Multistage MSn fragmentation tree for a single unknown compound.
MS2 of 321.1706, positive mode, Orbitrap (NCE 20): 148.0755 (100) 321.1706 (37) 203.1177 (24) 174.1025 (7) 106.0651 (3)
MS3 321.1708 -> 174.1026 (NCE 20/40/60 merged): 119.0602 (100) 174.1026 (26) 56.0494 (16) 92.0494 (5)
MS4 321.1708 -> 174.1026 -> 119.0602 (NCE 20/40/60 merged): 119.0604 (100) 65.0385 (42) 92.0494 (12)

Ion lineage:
C19H21N4O+ -(C9H9NO)-> C10H12N3+ -(C3H5N)-> C7H7N2+
{"adduct": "[M+H]+", "formula": "C19H20N4O", "smiles": "n1cn(C2CN(Cc3ccc(NC(C)=O)cc3)C2)c2ccccc12"}
